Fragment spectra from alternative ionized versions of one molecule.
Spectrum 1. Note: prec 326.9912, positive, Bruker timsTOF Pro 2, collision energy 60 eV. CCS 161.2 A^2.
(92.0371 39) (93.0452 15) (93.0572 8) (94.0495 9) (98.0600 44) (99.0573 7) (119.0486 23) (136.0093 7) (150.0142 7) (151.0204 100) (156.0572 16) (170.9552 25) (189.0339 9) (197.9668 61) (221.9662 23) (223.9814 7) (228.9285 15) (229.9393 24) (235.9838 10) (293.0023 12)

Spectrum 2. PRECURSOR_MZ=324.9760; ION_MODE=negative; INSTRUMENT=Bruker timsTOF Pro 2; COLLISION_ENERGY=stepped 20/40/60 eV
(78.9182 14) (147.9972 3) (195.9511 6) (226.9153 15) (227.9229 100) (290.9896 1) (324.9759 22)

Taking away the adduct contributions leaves 325.9839 from 326.9912 as [M+H]+; 325.9833 from 324.9760 as [M-H]-.
Elemental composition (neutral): C11H11BrN4OS. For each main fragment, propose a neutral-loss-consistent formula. from the [M-H]- precursor, 227.9229 C6H3BrN3S-; 195.9511 C6H3BrN3-; 78.9182 Br-. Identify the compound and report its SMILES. CN1CCC(Sc2nc3cc(Br)cnc3[nH]2)C1=O.
